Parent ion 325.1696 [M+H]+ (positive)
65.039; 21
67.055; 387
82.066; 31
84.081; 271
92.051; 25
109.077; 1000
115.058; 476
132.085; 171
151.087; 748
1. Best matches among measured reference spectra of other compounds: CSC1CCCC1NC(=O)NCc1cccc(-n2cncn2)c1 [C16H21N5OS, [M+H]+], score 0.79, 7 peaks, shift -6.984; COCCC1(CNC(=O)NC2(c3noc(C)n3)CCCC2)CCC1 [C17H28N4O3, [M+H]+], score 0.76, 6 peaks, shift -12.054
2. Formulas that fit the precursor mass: C15H24N4O2S (+1.0 ppm), C10H25ClN8S (+3.6 ppm), C17H25ClN2O2 (+5.8 ppm), C13H23F3N4S (+8.5 ppm); 31 CHNOPSFCl formulas within 10 ppm
3. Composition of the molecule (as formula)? C15H24N4O2S
4. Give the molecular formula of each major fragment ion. 151.087 C8H11N2O+, 115.058 C6H11S+, 109.077 C6H9N2+
5. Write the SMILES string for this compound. c1(C2(NC(=O)NC3CCCC3SC)CCCC2)noc(C)n1
6. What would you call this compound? 1-[1-(5-methyl-1,2,4-oxadiazol-3-yl)cyclopentyl]-3-[2-(methylsulfanyl)cyclopentyl]urea
7. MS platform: Bruker timsTOF Pro 2
8. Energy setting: 40 eV
9. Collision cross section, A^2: 177.0
